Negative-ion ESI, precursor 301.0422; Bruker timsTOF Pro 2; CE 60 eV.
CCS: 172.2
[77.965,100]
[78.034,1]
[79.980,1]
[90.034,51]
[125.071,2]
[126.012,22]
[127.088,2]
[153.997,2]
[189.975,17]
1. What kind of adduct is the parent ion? [M-H]-
2. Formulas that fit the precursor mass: C12H15ClN2O3S (+0.9 ppm), C8H13F3N4OS2 (+3.9 ppm), C12H12ClFN2O4 (+8.3 ppm); 66 CHNOPSFCl formulas within 10 ppm
3. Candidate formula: C12H15ClN2O3S
4. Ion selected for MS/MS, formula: C12H14ClN2O3S-
5. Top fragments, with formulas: 189.975 C6H5ClNO2S-, 77.965 NO2S-
6. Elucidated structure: CC1NC(=O)CCC1NS(=O)(=O)c1ccccc1Cl
